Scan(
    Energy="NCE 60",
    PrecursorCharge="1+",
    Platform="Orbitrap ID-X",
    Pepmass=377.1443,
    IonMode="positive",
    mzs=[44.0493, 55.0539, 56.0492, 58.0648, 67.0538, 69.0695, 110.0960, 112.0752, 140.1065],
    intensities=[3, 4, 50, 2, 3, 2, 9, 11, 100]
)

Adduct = [M+H]+
Formula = C18H21FN4O2S
Groups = amide; tertiary amine; benzene ring; morpholine; aryl fluoride
Smiles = O=C(NCc1ccc(F)cc1)c1nnc(CN2CCOC3(CCC3)C2)s1
